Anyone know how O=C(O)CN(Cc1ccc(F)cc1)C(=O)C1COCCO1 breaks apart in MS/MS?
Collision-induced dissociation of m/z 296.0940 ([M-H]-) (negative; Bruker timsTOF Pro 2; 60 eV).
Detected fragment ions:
95.0294 1000 C6H4F- | 99.0320 224 C4H5NO2- | 123.0612 146 C8H8F- | 133.0468 221 | 134.0416 352 C8H5FN- | 135.0268 118 C8H4FO- | 149.0291 276 C8H4FNO- | 160.0569 351 C10H7FN-.
Collision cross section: 182.4
